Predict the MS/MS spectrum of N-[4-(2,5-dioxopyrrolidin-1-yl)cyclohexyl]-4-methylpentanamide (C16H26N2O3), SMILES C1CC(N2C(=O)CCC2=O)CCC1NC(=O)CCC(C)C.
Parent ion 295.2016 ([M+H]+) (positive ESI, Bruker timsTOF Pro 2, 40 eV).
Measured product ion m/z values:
strong (>30%): 81.0703 [C6H9+] 100.0399 [C4H6NO2+]
medium (5-30%): 72.0448 [C3H6NO+] 79.0547 [C6H7+] 116.1077 [C6H14NO+] 180.1024 [C10H14NO2+] 197.1294 [C10H17N2O2+]
weak (<5%): 82.0291 [C4H4NO+]
